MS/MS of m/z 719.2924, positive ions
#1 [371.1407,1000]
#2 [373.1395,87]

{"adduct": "[2M+Na]+", "formula": "C18H24N2O3S", "instrument": "Bruker timsTOF Pro 2", "collision_energy": "20 eV", "ccs": "271.2"}
